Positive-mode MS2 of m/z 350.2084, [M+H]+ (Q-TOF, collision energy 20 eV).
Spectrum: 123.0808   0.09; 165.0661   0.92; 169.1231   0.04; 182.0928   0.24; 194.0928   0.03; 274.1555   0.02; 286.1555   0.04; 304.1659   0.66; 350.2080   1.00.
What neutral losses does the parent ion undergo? C2H6O (ethanol) to 304.1659. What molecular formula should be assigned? C18H27N3O4. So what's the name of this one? N-[(1R,3R)-3-ethoxy-7-oxaspiro[3.5]nonan-1-yl]-3-methyl-5H,6H,7H-pyrazolo[3,2-b][1,3]oxazine-2-carboxamide. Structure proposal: CCOC1CC(NC(=O)c2nn3c(c2C)OCCC3)C12CCOCC2.
